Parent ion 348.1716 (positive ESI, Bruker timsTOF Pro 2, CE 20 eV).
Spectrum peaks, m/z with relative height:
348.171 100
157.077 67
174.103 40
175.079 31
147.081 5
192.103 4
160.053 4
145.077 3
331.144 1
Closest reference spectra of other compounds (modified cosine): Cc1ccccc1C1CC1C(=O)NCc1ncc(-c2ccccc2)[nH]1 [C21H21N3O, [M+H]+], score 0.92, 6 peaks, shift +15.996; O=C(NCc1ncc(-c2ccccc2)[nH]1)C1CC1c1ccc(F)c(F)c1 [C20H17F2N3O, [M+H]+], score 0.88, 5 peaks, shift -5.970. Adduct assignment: [M+H]+. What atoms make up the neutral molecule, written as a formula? C21H21N3O2. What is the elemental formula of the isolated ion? C21H22N3O2+. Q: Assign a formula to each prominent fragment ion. 174.103 C10H12N3+; 157.077 C10H9N2+; 147.081 C10H11O+. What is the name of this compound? 2-(2-methoxyphenyl)-N-[(5-phenyl-1H-imidazol-2-yl)methyl]cyclopropane-1-carboxamide. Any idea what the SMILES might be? COc1ccccc1C1CC1C(=O)NCc1ncc(-c2ccccc2)[nH]1.
